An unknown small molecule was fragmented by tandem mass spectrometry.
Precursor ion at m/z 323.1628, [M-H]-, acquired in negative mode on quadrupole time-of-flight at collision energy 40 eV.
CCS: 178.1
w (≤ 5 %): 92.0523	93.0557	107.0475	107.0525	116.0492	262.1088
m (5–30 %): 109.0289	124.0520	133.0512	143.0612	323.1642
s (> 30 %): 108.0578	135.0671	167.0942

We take [M-H]-, so the intact neutral weighs 323.1628 + 1.0073 = 324.1701 Da.
The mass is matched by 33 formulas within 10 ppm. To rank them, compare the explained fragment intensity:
C14H21FN6O2 -2.9 ppm, 97%
C16H25ClN4O -5.0 ppm, 97%
C9H21FN8O4 +9.6 ppm, 97%
C17H20N6O +0.7 ppm, 96%
Coverage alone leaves C17H20N6O and C14H21FN6O2 tied. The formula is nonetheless C17H20N6O (+0.7 ppm, RDBE 11).
Main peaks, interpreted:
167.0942 C7H11N4O-, loss of C10H8N2
143.0612 C9H7N2-, loss of C8H12N4O
135.0671 C6H7N4-, loss of C11H12N2O
133.0512 C6H5N4-, loss of C11H14N2O
124.0520 C5H6N3O-, loss of C12H13N3
108.0578 C5H6N3-, loss of C12H13N3O
Annotated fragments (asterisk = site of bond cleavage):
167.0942 *N1CC(OC)C(c2c[nH]nn2)C1
143.0612 *c1cnn(-c2ccccc2)c1
135.0671 *C1CN(*)CC1c1c[nH]nn1
133.0512 *C1CN(*)CC1c1c[nH]nn1
ID: C1C(c2c[nH]nn2)C(OC)CN1Cc1cnn(-c2ccccc2)c1  FORMULA: C17H20N6O
